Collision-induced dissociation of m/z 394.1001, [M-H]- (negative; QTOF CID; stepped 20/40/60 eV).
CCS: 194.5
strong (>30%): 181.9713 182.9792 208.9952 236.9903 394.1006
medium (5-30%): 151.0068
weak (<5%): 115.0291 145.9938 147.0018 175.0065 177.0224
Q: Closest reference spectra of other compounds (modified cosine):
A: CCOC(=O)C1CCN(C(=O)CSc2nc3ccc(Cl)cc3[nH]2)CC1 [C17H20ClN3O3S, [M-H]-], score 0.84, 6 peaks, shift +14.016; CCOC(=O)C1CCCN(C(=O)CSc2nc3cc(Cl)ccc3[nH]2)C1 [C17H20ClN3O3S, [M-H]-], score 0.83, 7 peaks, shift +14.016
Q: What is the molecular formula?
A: C18H22ClN3O3S
Q: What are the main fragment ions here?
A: 236.9903 C10H6ClN2OS-, 208.9952 C9H6ClN2S-, 182.9792 C7H4ClN2S-, 181.9713 C7H3ClN2S-, 151.0068 C7H4ClN2-
Q: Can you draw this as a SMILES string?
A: CCOC(=O)C1CCN(C(=O)C(C)Sc2nc3ccc(Cl)cc3[nH]2)CC1
